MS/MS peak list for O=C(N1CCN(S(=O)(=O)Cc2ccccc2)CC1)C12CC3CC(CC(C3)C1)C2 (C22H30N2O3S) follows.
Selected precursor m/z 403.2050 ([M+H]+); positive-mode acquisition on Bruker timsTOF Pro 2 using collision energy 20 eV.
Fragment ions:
403.2052 32 C22H31N2O3S+
377.2094 3
375.2105 29 C21H31N2O2S+
239.0851 9 C11H15N2O2S+
163.1122 3 C11H15O+
135.1173 100 C10H15+
91.0542 3 C7H7+
